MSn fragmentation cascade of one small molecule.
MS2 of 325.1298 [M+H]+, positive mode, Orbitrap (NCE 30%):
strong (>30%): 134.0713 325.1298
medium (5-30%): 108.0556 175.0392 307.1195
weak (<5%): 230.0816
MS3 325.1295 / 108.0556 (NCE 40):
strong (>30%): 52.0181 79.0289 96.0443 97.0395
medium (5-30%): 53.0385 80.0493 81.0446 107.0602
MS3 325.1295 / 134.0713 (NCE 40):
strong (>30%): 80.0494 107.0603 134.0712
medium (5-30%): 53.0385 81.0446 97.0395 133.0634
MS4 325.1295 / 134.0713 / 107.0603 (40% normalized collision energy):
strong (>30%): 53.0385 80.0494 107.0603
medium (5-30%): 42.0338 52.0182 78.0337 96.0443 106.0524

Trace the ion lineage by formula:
C17H17N4O3+, minus C12H11NO3 gives C5H6N3+
C17H17N4O3+, minus C10H9NO3 gives C7H8N3+, minus CHN gives C6H7N2+
formula	C17H16N4O3
smiles	COc1cccc2cc(C(=O)NC3CN(c4cnccn4)C3)oc12
